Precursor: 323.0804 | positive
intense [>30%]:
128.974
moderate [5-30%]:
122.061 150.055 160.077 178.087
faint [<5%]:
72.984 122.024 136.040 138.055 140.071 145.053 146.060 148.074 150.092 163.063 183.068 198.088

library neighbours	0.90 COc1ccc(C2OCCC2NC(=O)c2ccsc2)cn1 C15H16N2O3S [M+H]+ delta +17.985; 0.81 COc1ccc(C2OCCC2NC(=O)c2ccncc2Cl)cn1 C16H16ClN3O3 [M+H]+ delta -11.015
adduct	[M+H]+
formula	C15H15ClN2O4
fragments	178.087 C10H12NO2+; 128.974 C5H2ClO2+; 122.061 C7H8NO+
rdbe	9
groups	amide, methoxy, pyridine, furan, aryl chloride
smiles	c1(Cl)ccc(C(=O)NC2CCOC2c2ccc(OC)nc2)o1
name	5-chloro-N-[(2R,3S)-2-(6-methoxypyridin-3-yl)oxolan-3-yl]furan-2-carboxamide
instrument	Bruker timsTOF Pro 2
collision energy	40 eV
ccs	175.3
